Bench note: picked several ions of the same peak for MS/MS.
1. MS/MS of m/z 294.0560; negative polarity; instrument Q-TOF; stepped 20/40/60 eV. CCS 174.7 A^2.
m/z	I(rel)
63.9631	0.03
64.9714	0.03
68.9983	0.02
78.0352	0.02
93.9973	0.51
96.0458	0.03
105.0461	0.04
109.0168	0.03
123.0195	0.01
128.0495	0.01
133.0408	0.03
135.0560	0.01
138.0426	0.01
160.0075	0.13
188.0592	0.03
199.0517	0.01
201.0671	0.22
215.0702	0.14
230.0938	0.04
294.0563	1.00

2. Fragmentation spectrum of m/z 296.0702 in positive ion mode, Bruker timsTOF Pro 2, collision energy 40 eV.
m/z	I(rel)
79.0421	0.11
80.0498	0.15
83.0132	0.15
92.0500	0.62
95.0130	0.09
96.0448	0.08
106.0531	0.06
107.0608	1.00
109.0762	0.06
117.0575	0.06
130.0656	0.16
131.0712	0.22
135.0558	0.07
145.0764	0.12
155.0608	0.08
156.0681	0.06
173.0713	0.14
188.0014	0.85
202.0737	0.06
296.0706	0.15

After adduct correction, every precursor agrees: 295.0633 from 294.0560 as [M-H]-; 295.0629 from 296.0702 as [M+H]+.
{"formula": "C12H13N3O4S", "fragments": "from the [M-H]- precursor, 201.0671 C11H9N2O2-; 160.0075 C5H6NO3S-; 105.0461 C6H5N2-; 96.0458 C5H6NO-; 93.9973 CH4NO2S-", "smiles": "CNS(=O)(=O)c1cc(C(=O)NCc2cccnc2)co1"}
